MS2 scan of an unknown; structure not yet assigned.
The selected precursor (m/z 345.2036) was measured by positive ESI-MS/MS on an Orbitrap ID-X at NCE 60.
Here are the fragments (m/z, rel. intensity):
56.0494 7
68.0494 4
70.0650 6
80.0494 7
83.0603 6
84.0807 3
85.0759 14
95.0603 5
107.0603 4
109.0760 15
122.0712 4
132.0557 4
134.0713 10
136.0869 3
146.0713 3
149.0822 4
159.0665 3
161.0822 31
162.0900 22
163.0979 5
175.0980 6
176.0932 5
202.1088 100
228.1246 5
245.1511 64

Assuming [M+H]+, subtracting the adduct gives 345.2036 - 1.0073 = 344.1963 Da for the neutral.
Q: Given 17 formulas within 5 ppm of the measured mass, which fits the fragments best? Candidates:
C17H24N6O2 +0.7 ppm, 100%
C14H25FN6O3 -2.6 ppm, 35%
C12H25ClN10 +3.2 ppm, 35%
C15H29N4O3P -4.1 ppm, 35%
Scoring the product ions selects C17H24N6O2 (mass error +0.7 ppm, RDBE 9).
Subformula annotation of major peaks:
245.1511 C12H17N6+, loss of C5H8O2 (Boc group as isobutene + CO2)
202.1088 C10H12N5+, loss of C7H13NO2
162.0900 C8H10N4+, loss of C9H15N2O2
161.0822 C8H9N4+, loss of C9H16N2O2
134.0713 C7H8N3+, loss of C10H17N3O2
109.0760 C6H9N2+, loss of C11H16N4O2
85.0759 C4H9N2+, loss of C13H16N4O2
80.0494 C5H6N+, loss of C12H19N5O2
56.0494 C3H6N+, loss of C14H19N5O2
Portions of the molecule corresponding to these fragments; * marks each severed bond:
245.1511 *N1CCN(c2cncc(-c3cnn(C)c3)n2)CC1
162.0900 *c1cncc(N2CCN(*)CC2)n1
161.0822 *c1cncc(-c2cnn(C)c2)n1
85.0759 *N1CCN(*)CC1
Everything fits Cn1cc(-c2cncc(N3CCN(C(=O)OC(C)(C)C)CC3)n2)cn1, a C17H24N6O2 molecule.
